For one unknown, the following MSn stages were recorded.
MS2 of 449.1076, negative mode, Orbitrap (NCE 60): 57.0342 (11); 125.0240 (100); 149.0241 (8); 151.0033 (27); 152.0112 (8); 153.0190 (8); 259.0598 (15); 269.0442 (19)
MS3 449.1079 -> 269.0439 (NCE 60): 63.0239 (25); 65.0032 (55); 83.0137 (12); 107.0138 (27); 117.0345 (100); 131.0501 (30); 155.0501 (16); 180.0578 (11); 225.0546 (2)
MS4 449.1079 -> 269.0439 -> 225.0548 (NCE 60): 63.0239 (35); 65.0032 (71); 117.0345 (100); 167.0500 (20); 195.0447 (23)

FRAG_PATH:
C21H21O11- -(C6H12O6)-> C15H9O5- -(CO2)-> C14H9O3-
{"adduct": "[M-H]-", "formula": "C21H22O11", "class": "Flavonoid glycosides", "smiles": "O=C1c2c(OC3OC(CO)C(O)C(O)C3O)cc(O)cc2OC1(O)Cc1ccc(O)cc1", "name": "Hovetrichoside C", "reported_from": "Hovenia trichocarpa"}
